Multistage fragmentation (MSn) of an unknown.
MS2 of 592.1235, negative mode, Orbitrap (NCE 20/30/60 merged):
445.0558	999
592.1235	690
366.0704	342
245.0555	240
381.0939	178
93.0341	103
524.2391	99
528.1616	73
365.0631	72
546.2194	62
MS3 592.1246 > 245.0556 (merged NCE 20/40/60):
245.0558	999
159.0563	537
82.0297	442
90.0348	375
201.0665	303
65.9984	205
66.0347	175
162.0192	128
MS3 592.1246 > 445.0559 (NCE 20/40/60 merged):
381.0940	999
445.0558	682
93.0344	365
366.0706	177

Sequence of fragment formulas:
C34H26NO5S2- -(C9H9NO)-> C25H17O4S2-
Question: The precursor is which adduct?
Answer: [M-H]-
Question: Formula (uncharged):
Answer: C34H27NO5S2
Question: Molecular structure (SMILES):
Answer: COc1ccc(C(=O)c2ccccc2-c2ccc3c(c2)S(=O)(=O)Cc2cc(C(=O)NCc4ccc(C)cc4)sc2-3)cc1
